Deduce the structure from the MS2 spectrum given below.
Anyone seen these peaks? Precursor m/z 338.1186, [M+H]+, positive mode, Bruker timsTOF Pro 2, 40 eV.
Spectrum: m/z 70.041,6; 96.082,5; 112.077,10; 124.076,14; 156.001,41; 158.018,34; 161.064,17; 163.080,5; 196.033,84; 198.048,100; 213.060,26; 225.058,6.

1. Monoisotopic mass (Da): 337.1106
2. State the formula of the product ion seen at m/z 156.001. C7H4ClFN+
3. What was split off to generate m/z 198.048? C5H8N4O
4. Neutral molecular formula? C15H17ClFN5O
5. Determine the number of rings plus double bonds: 9
6. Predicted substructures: amide, aniline nitrogen, benzene ring, pyrrolidine, aryl fluoride, aryl chloride
7. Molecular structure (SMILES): CC(C(=O)NC1CCN(c2ccc(F)c(Cl)c2)C1)n1cncn1
